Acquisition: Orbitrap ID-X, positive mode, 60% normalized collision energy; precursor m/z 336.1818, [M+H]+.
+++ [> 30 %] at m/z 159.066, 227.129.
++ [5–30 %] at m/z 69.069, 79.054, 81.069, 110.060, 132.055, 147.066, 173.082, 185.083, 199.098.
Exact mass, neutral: 335.1746. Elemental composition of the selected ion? C19H22N5O+. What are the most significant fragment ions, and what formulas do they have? 173.082 C9H9N4+, 159.066 C8H7N4+, 132.055 C7H6N3+. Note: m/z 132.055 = C7H6N3+. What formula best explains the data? C19H21N5O. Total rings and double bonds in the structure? 12. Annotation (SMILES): c1ccc2oc(N3CCN(c4ncnc5c4CCCC5)CC3)nc2c1.
